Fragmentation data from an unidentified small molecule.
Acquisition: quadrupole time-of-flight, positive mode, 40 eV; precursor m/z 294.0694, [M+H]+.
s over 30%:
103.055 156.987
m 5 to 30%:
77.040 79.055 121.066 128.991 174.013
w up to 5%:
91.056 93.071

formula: C15H13ClFNO2
smiles: O=C(NC(CO)c1ccccc1)c1ccc(F)c(Cl)c1
name: 3-chloro-4-fluoro-N-[(1R)-2-hydroxy-1-phenylethyl]benzamide
